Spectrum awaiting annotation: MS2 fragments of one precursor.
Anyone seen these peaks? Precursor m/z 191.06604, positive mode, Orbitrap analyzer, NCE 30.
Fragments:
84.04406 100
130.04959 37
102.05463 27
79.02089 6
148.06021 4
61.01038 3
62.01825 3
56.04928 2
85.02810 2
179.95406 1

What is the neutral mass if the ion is [M+H]+? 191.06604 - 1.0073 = 190.0588 Da.
5 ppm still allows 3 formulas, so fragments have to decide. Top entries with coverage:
C6H10N2O5 -1.1 ppm, 93%
C9H15ClS +2.4 ppm, 3%
C12H8F2 -3.4 ppm, 0%
Under C6H10N2O5, m/z 84.04406 reads as C4H6NO+; under C9H15ClS it has no valid formula.
Scoring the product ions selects C6H10N2O5 (mass error -1.1 ppm, RDBE 3).
Sub-formulas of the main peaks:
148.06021 C5H10NO4+, loss of isocyanic acid (CHNO)
130.04959 C5H8NO3+, loss of CH3NO2
102.05463 C4H8NO2+, loss of C2H3NO3
84.04406 C4H6NO+, loss of C2H5NO4
Suggested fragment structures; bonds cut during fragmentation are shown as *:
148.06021 *NC(CCC(=O)O)C(=O)O
Class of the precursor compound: Organic acids and derivatives > Carboxylic acids and derivatives > Amino acids, peptides, and analogues
Where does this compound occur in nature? Homo sapiens, Caenorhabditis elegans
Verdict: Carglumic acid, formula C6H10N2O5, SMILES N(C(N)=O)C(CCC(=O)O)C(=O)O.
